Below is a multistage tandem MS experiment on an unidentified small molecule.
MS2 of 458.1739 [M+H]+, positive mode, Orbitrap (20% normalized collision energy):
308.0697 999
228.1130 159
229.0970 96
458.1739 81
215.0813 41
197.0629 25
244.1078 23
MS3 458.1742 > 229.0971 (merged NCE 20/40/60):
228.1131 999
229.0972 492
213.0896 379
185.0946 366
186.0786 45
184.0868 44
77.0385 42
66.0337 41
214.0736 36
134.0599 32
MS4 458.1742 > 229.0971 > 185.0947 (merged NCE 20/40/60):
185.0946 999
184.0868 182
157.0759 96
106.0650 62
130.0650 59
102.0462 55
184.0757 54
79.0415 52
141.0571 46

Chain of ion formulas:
C23H28N3O5S+ -(C10H15NO3S)-> C13H13N2O2+ -(N2O)-> C13H13O+
formula: C23H27N3O5S
smiles: COc1ccc(-c2ccc(=O)n(CCNS(=O)(=O)c3cc(C)c(OC)c(C)c3C)n2)cc1
